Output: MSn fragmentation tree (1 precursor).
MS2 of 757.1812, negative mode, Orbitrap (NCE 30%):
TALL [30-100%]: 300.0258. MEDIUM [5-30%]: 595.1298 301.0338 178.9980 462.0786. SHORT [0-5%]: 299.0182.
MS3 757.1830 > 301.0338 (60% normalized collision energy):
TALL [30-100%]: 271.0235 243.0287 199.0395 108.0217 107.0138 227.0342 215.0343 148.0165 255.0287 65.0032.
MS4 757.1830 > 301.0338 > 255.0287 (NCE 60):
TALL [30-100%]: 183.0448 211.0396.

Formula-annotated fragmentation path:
C32H37O21- -(C17H28O14)-> C15H9O7- -(CH2O2)-> C14H7O5-
Q: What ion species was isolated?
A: [M-H]-
Q: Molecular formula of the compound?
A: C32H38O21
Q: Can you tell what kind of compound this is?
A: Phenylpropanoids and polyketides > Flavonoids > Flavonoid glycosides
Q: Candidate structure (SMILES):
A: O=c1c(OC2OC(CO)C(O)C(OC3OC(CO)C(O)C(O)C3OC3OCC(O)C(O)C3O)C2O)c(-c2ccc(O)c(O)c2)oc2cc(O)cc(O)c12
